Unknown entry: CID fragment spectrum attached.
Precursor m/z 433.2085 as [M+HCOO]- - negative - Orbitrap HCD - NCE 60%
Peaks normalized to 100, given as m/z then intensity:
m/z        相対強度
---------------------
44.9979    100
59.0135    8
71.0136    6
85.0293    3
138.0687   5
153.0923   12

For [M+HCOO]- the neutral molecule weighs 433.2085 - 44.9982 = 388.2103.
Mass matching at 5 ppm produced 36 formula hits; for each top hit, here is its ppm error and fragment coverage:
C20H36O3S2 -0.7 ppm, 100%
C22H35Cl2F +0.8 ppm, 100%
C19H32O8 +1.5 ppm, 100%
C20H28N4O4 -2.0 ppm, 100%
Candidate C19H32O8 preferred (+1.5 ppm, RDBE 4); candidates such as C20H36O3S2 achieve the same coverage only with more heteroatom kinds.
Fragments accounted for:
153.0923 C9H13O2-, loss of C11H20O8
138.0687 C8H10O2-, loss of C12H23O8
85.0293 C4H5O2-, loss of C16H28O8
71.0136 C3H3O2-, loss of C17H30O8
59.0135 C2H3O2-, loss of C18H30O8; acetate or sugar cross-ring ion
44.9979 CHO2-, loss of C19H32O8
Substructure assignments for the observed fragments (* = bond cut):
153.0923 *C1(O)C(C)CC(=O)CC1(C)C
71.0136 *C(O)C(*)CO
The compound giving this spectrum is Dihydroroseoside, C19H32O8, SMILES CC(C=CC1(O)C(C)CC(=O)CC1(C)C)OC1OC(CO)C(O)C(O)C1O.
